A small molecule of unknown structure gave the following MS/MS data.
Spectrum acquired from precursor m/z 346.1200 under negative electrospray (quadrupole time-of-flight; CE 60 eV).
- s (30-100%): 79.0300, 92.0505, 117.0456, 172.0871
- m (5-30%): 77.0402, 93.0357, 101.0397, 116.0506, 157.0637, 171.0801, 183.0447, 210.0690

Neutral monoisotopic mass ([M-H]-): 346.1200 + 1.0073 = 347.1273 Da
Formula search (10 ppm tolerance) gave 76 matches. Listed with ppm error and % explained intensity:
C20H17N3O3 +0.8 ppm, 100%
C10H15F2N9O3 +2.0 ppm, 100%
C17H18FN3O4 -2.5 ppm, 100%
C14H18N7O2P +3.8 ppm, 100%
Candidate C20H17N3O3 preferred (+0.8 ppm, RDBE 14); candidates such as C10H15F2N9O3 achieve the same coverage only with more heteroatom kinds.
Annotated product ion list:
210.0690 C12H8N3O-, loss of C8H8O2
116.0506 C8H6N-, loss of C12H10N2O3
101.0397 C8H5-, loss of C12H11N3O3
93.0357 C6H5O-, loss of C14H11N3O2
79.0300 C4H3N2-, loss of C16H13NO3
77.0402 C6H5-, loss of C14H11N3O3
Fragment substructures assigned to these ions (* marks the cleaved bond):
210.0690 *C(*)C(=O)Nc1c(C)cnn1-c1ccccc1
79.0300 *c1c(C)cnn1*
77.0402 *c1ccccc1
These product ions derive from Cc1cnn(-c2ccccc2)c1NC(=O)C1Cc2ccccc2C(=O)O1, molecular formula C20H17N3O3.
